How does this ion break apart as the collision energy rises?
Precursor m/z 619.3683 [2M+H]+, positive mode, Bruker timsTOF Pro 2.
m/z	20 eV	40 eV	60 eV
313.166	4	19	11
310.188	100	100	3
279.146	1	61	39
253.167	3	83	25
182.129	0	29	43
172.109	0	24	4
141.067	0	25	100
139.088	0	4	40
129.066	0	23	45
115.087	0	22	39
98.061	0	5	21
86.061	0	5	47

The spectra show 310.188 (C14H24N5O3+) as the strongest signal at low energy, with 141.067 (C6H9N2O2+) taking its place at high energy.
- Main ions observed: 310.188 C14H24N5O3+; 279.146 C13H19N4O3+; 253.167 C12H21N4O2+; 182.129 C9H16N3O+; 172.109 C7H14N3O2+; 141.067 C6H9N2O2+; 139.088 C7H11N2O+; 129.066 C5H9N2O2+
- Molecular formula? C14H23N5O3
- Assigned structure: CNC(=O)NCCC(=O)N1CCOCC1c1c(C)n[nH]c1C
